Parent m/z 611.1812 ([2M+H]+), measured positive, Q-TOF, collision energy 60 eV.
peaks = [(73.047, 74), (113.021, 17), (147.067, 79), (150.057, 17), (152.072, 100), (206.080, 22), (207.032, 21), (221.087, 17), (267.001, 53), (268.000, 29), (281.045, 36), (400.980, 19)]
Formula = C13H14F3NO4
Fragments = 113.021 C3H4F3O+
Smiles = O=C(CCOCC(F)(F)F)Nc1ccc2c(c1)OCCO2
Name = N-(2,3-dihydro-1,4-benzodioxin-6-yl)-3-(2,2,2-trifluoroethoxy)propanamide
